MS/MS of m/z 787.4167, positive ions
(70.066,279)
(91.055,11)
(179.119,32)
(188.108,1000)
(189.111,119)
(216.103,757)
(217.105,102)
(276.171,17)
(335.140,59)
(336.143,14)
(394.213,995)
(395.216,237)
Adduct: [2M+H]+
Formula: C23H27N3O3
Fragments: 394.213 C23H28N3O3+; 335.140 C20H19N2O3+; 216.103 C13H14NO2+; 188.108 C12H14NO+; 179.119 C10H15N2O+; 70.066 C4H8N+
Smiles: CC(C)NC(=O)c1ccc(NC(=O)C2CCCN2C(=O)Cc2ccccc2)cc1
Name: 1-(2-phenylacetyl)-N-{4-[(propan-2-yl)carbamoyl]phenyl}pyrrolidine-2-carboxamide
Instrument: Bruker timsTOF Pro 2
Collision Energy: 20/40/60 eV combined
Ccs: 284.3
